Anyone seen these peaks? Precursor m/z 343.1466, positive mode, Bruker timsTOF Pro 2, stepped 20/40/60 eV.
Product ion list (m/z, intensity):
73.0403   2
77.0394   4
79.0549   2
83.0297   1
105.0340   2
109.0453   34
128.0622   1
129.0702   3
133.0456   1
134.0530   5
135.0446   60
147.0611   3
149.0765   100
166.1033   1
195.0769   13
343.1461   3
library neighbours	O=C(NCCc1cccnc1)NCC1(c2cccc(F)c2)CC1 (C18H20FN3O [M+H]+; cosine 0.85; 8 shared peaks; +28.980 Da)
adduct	[M+H]+
formula	C19H19FN2O3
precursor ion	C19H20FN2O3+
diagnostic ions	135.0446 = methylenedioxybenzyl or methoxybenzoyl; 109.0453 = fluorobenzyl
smiles	O=C(NCc1ccc2c(c1)OCO2)NC1CCCc2cc(F)ccc21
